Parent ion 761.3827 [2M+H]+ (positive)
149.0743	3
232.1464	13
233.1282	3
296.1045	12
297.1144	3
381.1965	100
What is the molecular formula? C18H28N4O3S
Elemental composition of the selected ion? C36H57N8O6S2+
What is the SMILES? O=C(c1[nH]nc2c1CCCC2)N1CCCC(S(=O)(=O)NC2CCCC2)C1
Which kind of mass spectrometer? Bruker timsTOF Pro 2
Collision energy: 40 eV
Collision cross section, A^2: 266.2
